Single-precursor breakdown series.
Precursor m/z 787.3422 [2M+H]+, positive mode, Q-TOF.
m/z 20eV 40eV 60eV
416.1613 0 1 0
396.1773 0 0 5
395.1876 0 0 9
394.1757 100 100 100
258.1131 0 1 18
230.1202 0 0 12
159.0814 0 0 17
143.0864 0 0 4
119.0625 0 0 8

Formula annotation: C22H23N3O4. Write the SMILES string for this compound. CCc1ccc2c(CN3CCN(c4ccccc4[N+](=O)[O-])CC3)cc(=O)oc2c1.
